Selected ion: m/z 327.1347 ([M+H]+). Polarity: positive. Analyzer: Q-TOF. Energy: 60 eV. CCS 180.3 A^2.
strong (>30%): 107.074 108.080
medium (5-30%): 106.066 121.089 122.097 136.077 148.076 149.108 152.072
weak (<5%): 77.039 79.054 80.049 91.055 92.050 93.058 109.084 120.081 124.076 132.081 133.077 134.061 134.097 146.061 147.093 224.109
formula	C18H18N2O4
smiles	Cc1cc(C(=O)N2CCOc3ccccc3C2C(=O)O)cc(C)n1
